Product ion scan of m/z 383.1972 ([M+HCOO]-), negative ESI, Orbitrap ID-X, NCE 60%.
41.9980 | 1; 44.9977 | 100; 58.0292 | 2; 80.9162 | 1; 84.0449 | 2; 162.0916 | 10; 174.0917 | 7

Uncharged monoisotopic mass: 338.1994
Assigned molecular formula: C21H26N2O2
Does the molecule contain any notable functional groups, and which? amide; benzene ring
Elucidated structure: c1ccc(C(C)NC(=O)CCCC(=O)NC(C)c2ccccc2)cc1
